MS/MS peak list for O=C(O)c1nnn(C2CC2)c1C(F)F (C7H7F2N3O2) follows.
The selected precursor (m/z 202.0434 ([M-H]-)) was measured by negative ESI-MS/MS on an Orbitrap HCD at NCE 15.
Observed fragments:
50.0032 9
90.0345 5
158.0533 100 C6H6F2N3-
